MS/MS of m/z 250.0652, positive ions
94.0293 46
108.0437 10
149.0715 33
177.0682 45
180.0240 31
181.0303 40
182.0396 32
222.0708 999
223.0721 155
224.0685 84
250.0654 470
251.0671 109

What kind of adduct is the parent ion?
[M+H-NH3]+
From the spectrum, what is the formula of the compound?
C11H14N4O2S
Top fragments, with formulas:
222.0708 C10H12N3OS+, 182.0396 C7H8N3OS+, 180.0240 C7H6N3OS+
Identified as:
2-{[5-(furan-2-yl)-4-methyl-4H-1,2,4-triazol-3-yl]sulfanyl}butanamide
Tentative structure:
CCC(Sc1nnc(-c2ccco2)n1C)C(N)=O
MS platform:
Bruker timsTOF Pro 2
Collision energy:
20 eV
CCS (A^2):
148.4
